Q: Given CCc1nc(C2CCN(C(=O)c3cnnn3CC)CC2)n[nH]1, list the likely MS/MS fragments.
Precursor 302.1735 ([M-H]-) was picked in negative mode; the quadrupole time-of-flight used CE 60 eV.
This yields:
mz,intensity
122.072,100
149.081,35
164.107,48
179.131,67
208.075,41
CCS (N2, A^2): 187.1
